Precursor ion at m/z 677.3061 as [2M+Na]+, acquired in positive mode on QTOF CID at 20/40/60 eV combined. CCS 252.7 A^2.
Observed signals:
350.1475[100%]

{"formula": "C18H21N3O3", "rdbe": "10"}
